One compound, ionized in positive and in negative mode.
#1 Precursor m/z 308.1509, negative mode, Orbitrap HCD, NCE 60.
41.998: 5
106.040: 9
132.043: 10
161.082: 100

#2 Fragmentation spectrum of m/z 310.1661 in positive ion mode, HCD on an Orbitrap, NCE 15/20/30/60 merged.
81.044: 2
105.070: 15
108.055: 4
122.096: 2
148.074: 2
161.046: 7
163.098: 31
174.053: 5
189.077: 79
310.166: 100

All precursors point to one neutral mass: 309.1582 from 308.1509 as [M-H]-, 309.1588 from 310.1661 as [M+H]+.
formula	C17H19N5O
fragments	from the [M-H]- precursor, 161.082 C8H9N4-, 132.043 C6H4N4-, 41.998 CNO-
smiles	CCc1nc2c(NC(=O)NCCc3ccccc3)cccn2n1
name	3-{2-ETHYL-[1,2,4]TRIAZOLO[1,5-A]PYRIDIN-8-YL}-1-(2-PHENYLETHYL)UREA
